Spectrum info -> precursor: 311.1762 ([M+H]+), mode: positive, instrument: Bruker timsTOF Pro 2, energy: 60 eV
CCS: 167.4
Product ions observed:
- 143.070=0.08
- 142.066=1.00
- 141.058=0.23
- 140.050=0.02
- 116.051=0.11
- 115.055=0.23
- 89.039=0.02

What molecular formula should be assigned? C19H22N2O2
Output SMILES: O=C(O)C1CC2CCCCC2N1Cc1cccc2cccnc12
